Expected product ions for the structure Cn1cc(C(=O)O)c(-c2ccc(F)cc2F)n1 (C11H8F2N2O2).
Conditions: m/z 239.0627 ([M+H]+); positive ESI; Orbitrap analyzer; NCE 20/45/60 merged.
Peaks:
> 30 %: 239.0623 | 5–30 %: 42.0337, 107.0288, 127.0350, 134.0397, 154.0460, 160.0429, 195.0726, 221.0519 | ≤ 5 %: 152.0303, 153.0381, 180.0253
